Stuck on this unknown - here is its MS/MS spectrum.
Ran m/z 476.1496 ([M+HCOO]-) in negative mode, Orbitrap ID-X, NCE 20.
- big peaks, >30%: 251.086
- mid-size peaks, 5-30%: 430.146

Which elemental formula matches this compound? C21H25N3O5S. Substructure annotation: methoxy; sulfonamide; urea; benzene ring; piperidine; pyrrolidine. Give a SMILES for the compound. O(C)c1cc(NC(=O)N2CC3CC2CC3NS(=O)(=O)c2ccccc2)cc(OC)c1.
